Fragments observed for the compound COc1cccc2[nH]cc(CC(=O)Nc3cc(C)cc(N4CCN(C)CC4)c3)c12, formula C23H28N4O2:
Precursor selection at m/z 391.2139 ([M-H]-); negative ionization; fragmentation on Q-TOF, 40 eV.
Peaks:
strong (>30%): 145.0535
medium (5-30%): 204.1508 144.0458
weak (<5%): 160.0778
CCS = 205.0
